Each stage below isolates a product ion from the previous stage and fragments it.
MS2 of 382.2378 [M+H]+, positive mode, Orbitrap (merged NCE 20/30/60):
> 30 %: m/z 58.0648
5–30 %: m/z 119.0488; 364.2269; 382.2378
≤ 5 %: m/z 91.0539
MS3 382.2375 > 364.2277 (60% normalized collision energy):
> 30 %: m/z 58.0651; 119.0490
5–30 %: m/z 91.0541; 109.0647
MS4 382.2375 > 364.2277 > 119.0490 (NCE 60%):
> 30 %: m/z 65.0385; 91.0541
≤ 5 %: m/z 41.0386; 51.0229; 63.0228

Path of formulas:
C24H32NO3+ -(H2O)-> C24H30NO2+ -(C16H23NO)-> C8H7O+
Q: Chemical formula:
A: C24H31NO3
Q: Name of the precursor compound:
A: Ansofaxine
Q: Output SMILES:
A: Cc1ccc(C(=O)Oc2ccc(C(CN(C)C)C3(O)CCCCC3)cc2)cc1
